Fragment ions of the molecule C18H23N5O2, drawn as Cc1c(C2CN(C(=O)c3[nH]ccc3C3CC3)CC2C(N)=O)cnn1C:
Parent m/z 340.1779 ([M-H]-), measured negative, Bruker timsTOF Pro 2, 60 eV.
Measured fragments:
m/z (Th)	INTENSITY	Annotation
105.046	19	C6H5N2-
106.066	100	C7H8N-
130.054	12	C8H6N2-
131.061	69	C8H7N2-
147.056	56	C8H7N2O-
149.072	45	C8H9N2O-
164.083	17	C8H10N3O-
175.075	11
